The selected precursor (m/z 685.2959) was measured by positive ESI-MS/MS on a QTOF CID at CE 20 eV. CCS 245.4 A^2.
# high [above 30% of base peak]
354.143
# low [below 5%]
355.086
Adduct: [2M+Na]+
Formula: C17H21N3O4
Fragments: 354.143 C17H21N3NaO4+
